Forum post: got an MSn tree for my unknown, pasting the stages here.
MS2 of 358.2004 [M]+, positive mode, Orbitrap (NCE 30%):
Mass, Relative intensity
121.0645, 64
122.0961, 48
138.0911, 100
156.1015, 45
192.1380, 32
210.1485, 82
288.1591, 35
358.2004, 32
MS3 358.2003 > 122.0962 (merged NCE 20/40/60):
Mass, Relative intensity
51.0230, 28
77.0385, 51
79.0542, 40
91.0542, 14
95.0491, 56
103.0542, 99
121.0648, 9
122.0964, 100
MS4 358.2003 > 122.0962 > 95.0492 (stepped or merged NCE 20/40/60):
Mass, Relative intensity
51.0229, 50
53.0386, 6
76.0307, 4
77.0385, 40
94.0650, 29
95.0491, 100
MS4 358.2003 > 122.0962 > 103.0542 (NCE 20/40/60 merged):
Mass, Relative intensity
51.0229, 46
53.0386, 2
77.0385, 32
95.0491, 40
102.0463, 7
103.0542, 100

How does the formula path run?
C21H28NO4+ -(C13H16O4)-> C8H12N+ -(H5N)-> C8H7+
Which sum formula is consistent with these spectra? C21H28NO4+
Top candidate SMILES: C[N+]1(CC2CC2)C2CC(OC(=O)C(CO)c3ccccc3)CC1C1OC12
Compound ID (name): cimetropium
